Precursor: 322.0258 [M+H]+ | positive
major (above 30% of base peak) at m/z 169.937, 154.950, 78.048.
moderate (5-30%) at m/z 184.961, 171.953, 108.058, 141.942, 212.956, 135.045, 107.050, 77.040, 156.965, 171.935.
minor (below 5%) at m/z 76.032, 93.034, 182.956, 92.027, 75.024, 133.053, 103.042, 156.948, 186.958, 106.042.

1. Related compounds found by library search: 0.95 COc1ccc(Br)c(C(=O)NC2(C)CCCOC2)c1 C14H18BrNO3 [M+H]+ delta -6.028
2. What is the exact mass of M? 321.0176
3. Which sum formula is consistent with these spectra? C12H14BrF2NO2
4. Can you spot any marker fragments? 135.045 = methylenedioxybenzyl or methoxybenzoyl
5. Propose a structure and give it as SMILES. CCC(NC(=O)c1cc(OC)ccc1Br)C(F)F
6. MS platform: Bruker timsTOF Pro 2
7. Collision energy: 60 eV
8. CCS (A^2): 157.2
